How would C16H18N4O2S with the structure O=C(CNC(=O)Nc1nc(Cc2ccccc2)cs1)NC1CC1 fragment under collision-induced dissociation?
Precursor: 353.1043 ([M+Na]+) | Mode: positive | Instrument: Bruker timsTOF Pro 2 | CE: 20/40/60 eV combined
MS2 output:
MZ 137.069 I 100 label C5H10N2NaO+
MZ 163.049 I 36 label C6H8N2NaO2+
MZ 213.046 I 23 label C10H10N2NaS+
MZ 239.026 I 21 label C11H8N2NaOS+
MZ 353.105 I 18 label C16H18N4NaO2S+
Ion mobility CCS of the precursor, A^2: 175.9
